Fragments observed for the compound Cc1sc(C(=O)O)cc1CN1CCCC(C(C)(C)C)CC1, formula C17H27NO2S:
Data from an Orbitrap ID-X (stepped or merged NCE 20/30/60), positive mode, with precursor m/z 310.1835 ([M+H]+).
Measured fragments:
67.0539 6 C5H7+
111.0261 5 C6H7S+
127.0210 12 C6H7OS+
137.0054 5 C7H5OS+
154.1590 7 C10H20N+
155.0160 100 C7H7O2S+
156.1746 15 C10H22N+
310.1838 58 C17H28NO2S+
